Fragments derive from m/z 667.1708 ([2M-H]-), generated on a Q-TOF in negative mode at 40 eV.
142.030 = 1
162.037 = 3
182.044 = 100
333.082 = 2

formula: C12H13F3N4O4
smiles: COc1nccc(NC(=O)N2CC(C(=O)O)C(C(F)(F)F)C2)n1
